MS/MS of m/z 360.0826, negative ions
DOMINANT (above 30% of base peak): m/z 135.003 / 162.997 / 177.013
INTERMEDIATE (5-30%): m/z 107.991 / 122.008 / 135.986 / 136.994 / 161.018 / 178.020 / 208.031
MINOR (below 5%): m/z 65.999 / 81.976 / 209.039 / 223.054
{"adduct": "[M-H]-", "neutral_mass": "361.0896", "candidate_formulas": "C17H16FN3O3S (+0.7 ppm), C25H12FNO (-1.2 ppm), C10H22ClFN5O2PS (-1.6 ppm), C28H11N (+2.0 ppm); 109 CHNOPSFCl formulas within 10 ppm", "formula": "C17H16FN3O3S", "fragments": "178.020 C8H6N2OS-, 177.013 C8H5N2OS-, 161.018 C8H5N2S-", "name": "N-(4-fluorophenyl)-4-methoxy-2-(methoxymethyl)-5-methylthieno[2,3-d]pyrimidine-6-carboxamide", "smiles": "COCc1nc(OC)c2c(C)c(C(=O)Nc3ccc(F)cc3)sc2n1", "instrument": "Bruker timsTOF Pro 2", "collision_energy": "60 eV", "ccs": "188.1"}
